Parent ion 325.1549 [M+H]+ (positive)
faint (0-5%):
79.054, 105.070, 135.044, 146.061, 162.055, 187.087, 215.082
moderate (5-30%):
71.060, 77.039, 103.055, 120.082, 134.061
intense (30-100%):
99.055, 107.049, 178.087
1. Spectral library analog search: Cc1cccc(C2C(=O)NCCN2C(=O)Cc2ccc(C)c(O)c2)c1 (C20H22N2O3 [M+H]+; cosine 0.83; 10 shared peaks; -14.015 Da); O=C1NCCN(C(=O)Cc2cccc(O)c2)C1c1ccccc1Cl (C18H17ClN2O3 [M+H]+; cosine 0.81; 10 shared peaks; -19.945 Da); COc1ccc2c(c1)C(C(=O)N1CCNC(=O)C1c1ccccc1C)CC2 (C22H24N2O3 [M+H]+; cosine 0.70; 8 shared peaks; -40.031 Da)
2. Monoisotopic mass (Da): 324.1474
3. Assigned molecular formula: C19H20N2O3
4. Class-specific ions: 77.039 = phenyl
5. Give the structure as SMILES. Cc1ccccc1C1C(=O)NCCN1C(=O)Cc1cccc(O)c1
6. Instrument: Bruker timsTOF Pro 2
7. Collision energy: 40 eV
8. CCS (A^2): 177.9
